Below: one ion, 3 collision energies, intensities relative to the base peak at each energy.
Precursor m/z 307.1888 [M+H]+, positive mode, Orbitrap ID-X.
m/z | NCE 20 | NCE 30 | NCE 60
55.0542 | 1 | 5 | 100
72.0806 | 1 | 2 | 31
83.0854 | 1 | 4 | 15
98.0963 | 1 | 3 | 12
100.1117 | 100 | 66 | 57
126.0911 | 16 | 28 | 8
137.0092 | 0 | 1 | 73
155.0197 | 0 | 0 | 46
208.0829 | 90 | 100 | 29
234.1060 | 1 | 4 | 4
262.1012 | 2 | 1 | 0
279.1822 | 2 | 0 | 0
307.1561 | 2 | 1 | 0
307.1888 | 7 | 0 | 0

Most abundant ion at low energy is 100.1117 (C6H14N+); at high energy it is 55.0542 (C4H7+).
Propose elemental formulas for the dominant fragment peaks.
208.0829 C8H10N5O2+; 137.0092 C4HN4O2+; 126.0911 C7H12NO+; 100.1117 C6H14N+; 98.0963 C6H12N+; 83.0854 C6H11+; 72.0806 C4H10N+; 55.0542 C4H7+
Write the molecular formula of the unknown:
C14H22N6O2
Which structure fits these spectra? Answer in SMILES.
O=C(Nc1n[nH]nc1C(=O)N1CCCC1)N1CCCCCC1
